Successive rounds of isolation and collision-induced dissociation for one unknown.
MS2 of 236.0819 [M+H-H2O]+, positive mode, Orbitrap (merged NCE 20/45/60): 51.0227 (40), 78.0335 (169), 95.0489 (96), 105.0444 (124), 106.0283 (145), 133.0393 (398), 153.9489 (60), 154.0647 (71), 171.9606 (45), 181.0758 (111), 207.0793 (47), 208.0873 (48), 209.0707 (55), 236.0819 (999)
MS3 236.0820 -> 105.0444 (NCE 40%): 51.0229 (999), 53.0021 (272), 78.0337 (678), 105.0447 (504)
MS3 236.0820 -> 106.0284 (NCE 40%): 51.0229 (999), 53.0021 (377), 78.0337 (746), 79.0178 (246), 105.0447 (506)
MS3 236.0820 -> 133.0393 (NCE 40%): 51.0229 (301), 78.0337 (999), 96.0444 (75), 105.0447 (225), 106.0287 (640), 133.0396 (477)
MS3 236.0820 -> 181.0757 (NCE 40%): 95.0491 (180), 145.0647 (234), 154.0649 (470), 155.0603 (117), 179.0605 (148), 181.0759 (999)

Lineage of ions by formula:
C14H10N3O+ -(C2HNO)-> C12H9N2+
Formula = C14H11N3O2
Smiles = O=C(O)c1c[nH]cc1-c1cnn(-c2ccccc2)c1
Name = 4-(1-phenyl-1H-pyrazol-4-yl)-1H-pyrrole-3-carboxylic acid
